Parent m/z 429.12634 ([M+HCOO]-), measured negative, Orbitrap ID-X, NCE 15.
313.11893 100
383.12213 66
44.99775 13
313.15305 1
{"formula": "C18H19F3N2O4", "fragments": "383.12213 C18H18F3N2O4-, 313.11893 C17H17N2O4-", "groups": "amide, alcohol, benzene ring, trifluoromethyl", "smiles": "C1CC(c2nc(C(=O)NCC(O)(c3ccccc3)C(F)(F)F)co2)CCO1"}
